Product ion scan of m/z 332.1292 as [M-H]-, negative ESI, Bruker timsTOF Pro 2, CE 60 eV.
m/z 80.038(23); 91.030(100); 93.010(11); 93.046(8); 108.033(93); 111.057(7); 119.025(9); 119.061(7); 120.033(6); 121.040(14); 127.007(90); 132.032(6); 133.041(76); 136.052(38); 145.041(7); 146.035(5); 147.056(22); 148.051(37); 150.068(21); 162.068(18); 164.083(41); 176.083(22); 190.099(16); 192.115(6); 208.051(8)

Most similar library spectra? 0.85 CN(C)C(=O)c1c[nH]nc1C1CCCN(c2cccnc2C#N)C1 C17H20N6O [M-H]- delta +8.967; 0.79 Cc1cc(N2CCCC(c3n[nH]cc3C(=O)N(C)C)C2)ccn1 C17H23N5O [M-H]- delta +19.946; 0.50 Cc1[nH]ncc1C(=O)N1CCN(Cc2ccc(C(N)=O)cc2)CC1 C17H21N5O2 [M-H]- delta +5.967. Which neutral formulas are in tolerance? C16H20ClN5O (+2.5 ppm), C15H25Cl2N3O (-3.0 ppm), C10H25Cl2N5O3 (+9.1 ppm); 54 CHNOPSFCl formulas within 10 ppm. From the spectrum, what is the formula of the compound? C16H20ClN5O. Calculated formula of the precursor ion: C16H19ClN5O-. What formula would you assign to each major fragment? 176.083 C9H10N3O-; 164.083 C8H10N3O-; 148.051 C7H6N3O-; 136.052 C6H6N3O-; 133.041 C7H5N2O-; 127.007 C5H4ClN2-; 91.030 C5H3N2-; 80.038 C4H4N2-. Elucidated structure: CN(C)C(=O)c1c[nH]nc1C1CCCN(c2ccncc2Cl)C1.
